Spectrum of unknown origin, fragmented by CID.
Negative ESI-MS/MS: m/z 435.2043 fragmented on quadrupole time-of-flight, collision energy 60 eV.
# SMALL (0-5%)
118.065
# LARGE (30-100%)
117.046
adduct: [M+HCOO]-
neutral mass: 390.2056
precursor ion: C24H27N4O4-
fragments: 118.065 C8H8N-, 117.046 C7H5N2-
formula: C23H26N4O2
rdbe: 13
groups: amide; lactam; benzene ring; imidazole
smiles: CC(C)N1CC(C(=O)NCc2ccc(Cn3cnc4ccccc43)cc2)CC1=O
